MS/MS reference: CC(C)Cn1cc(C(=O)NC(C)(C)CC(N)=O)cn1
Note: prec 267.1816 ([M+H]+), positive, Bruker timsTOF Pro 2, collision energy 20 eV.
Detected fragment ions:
mz rel_int assignment
151.087 1.00 C8H11N2O+
250.156 0.67 C13H20N3O2+
168.114 0.35 C8H14N3O+
83.049 0.35 C5H7O+
208.146 0.30 C11H18N3O+
267.183 0.29 C13H23N4O2+
95.024 0.11 C4H3N2O+
152.083 0.08 C7H10N3O+
194.092 0.05 C9H12N3O2+
100.076 0.03 C5H10NO+
251.165 0.03 C13H21N3O2+
125.109 0.02 C7H13N2+
Collision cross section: 168.8
